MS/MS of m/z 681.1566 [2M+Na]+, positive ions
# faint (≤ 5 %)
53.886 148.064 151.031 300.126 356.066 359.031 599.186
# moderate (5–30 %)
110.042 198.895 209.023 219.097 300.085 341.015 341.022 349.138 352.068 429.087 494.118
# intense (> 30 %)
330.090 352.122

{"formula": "C16H15N3O3S", "smiles": "COc1ccc(-c2noc(-c3cnc(C4CCCO4)s3)n2)cc1", "instrument": "Bruker timsTOF Pro 2", "collision_energy": "stepped 20/40/60 eV", "ccs": "233.4"}
